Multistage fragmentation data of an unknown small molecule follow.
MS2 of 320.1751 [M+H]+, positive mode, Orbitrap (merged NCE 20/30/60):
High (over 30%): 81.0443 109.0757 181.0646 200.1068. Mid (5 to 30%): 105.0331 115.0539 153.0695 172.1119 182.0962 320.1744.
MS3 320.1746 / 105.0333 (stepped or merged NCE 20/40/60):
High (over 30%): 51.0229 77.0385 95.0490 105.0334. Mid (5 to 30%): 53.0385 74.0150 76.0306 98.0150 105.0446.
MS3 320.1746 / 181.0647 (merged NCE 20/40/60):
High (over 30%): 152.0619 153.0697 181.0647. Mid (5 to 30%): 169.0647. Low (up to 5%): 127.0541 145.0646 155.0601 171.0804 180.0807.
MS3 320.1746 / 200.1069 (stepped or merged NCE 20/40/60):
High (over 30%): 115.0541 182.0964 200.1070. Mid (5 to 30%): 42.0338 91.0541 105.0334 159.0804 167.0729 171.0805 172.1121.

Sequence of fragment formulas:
C20H22N3O+, minus C13H17N3 gives C7H5O+
C20H22N3O+, minus C7H13N3 gives C13H9O+
Q: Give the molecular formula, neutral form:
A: C20H21N3O
Q: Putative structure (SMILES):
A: CCn1cc(CN(C)C(=O)c2ccc(-c3ccccc3)cc2)cn1
Q: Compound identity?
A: N-[(1-ethyl-1H-pyrazol-4-yl)methyl]-N-methylbiphenyl-4-carboxamide
